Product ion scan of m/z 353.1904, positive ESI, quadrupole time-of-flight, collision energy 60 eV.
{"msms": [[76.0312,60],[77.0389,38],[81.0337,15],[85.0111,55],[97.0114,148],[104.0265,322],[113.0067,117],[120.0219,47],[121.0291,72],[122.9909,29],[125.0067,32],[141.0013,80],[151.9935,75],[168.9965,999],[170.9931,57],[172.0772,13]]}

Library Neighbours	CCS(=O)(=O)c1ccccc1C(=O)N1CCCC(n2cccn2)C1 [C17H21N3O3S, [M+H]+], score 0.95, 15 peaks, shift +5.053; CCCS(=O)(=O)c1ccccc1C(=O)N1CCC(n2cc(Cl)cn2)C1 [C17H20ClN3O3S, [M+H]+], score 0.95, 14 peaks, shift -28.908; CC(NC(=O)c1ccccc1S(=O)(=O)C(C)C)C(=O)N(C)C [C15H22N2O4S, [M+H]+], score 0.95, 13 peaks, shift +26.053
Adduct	[M+H]+
Candidate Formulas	C23H25FO2 (-2.1 ppm), C18H28N2O3S (+3.0 ppm), C16H25FN6S (-4.0 ppm), C16H30FO5P (+4.6 ppm), C13H29ClN6OS (+5.4 ppm); 45 CHNOPSFCl formulas within 10 ppm
Formula	C18H28N2O3S
Diagnostic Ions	77.0389 = phenyl
Rdbe	6
Smiles	CCS(=O)(=O)c1ccccc1C(=O)N1CCN(CCC(C)C)CC1
